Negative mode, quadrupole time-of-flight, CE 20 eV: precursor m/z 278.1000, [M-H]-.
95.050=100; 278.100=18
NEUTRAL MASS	279.1071
FORMULA	C15H15F2NO2
FRAGMENTS	95.050 C6H7O-
SMILES	c1cc(C(C)NC(=O)CCc2ccco2)cc(F)c1F
